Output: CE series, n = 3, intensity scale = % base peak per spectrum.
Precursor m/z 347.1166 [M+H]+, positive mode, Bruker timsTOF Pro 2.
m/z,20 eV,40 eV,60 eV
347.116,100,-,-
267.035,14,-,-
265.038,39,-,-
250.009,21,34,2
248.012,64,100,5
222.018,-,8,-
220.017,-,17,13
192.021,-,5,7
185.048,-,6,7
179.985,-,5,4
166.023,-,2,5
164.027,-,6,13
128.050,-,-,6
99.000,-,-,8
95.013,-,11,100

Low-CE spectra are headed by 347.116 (C18H20ClN2O3+); high-CE spectra are headed by 95.013 (C5H3O2+).
fragments	265.038 C12H10ClN2O3+, 248.012 C12H7ClNO3+, 220.017 C11H7ClNO2+, 164.027 C9H7ClN+, 95.013 C5H3O2+
formula	C18H19ClN2O3
smiles	O=C(Nc1ccc(Cl)c(C(=O)NC2CCCCC2)c1)c1ccco1
name	N-[4-chloro-3-(cyclohexylcarbamoyl)phenyl]furan-2-carboxamide
